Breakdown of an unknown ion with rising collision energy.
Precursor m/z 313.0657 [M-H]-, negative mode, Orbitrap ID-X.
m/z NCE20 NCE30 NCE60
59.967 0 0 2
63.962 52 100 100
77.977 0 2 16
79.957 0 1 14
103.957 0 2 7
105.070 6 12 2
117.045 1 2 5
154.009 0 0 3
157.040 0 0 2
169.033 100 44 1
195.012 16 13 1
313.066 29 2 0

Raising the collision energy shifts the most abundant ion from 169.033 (C8H9O2S-) to 63.962 (O2S-).
FRAGMENTS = 195.012 C9H7O3S-; 169.033 C8H9O2S-; 79.957 O3S-; 77.977 CH2O2S-; 63.962 O2S-
FORMULA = C16H14N2O3S
SMILES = N#Cc1ccc(NC(=O)CS(=O)(=O)Cc2ccccc2)cc1
